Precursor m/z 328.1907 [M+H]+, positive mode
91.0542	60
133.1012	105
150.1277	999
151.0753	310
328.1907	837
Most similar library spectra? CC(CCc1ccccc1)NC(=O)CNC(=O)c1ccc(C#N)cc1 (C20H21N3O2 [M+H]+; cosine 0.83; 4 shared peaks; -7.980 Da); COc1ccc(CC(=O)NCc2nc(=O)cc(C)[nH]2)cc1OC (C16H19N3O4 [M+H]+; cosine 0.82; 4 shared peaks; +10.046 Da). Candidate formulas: C20H25NO3 (-0.1 ppm), C10H23F2N7O3 (+1.2 ppm), C15H26ClN5O (+2.6 ppm), C14H31Cl2N3O (-3.0 ppm); 15 CHNOPSFCl formulas within 5 ppm. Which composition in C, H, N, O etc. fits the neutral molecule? C20H25NO3. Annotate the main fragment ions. 151.0753 C9H11O2+; 150.1277 C10H16N+; 133.1012 C10H13+; 91.0542 C7H7+. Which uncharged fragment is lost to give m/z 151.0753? C11H15NO. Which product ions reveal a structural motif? 91.0542 = benzyl/tropylium. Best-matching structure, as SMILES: COc1ccc(CC(=O)NCCCCc2ccccc2)cc1OC. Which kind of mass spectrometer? Orbitrap ID-X. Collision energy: 20% (normalized).
